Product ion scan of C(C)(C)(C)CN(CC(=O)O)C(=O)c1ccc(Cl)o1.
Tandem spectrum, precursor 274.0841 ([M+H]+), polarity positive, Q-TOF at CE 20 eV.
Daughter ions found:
mass	relative abundance	ion
71.086	0.020	C5H11+
100.113	0.390	C6H14N+
128.974	1.000	C5H2ClO2+
144.102	0.022	C7H14NO2+
158.000	0.393	C6H5ClNO2+
185.996	0.152	C7H5ClNO3+
204.006	0.294	C7H7ClNO4+
228.079	0.293	C11H15ClNO2+
256.075	0.074	C12H15ClNO3+
274.084	0.120	C12H17ClNO4+
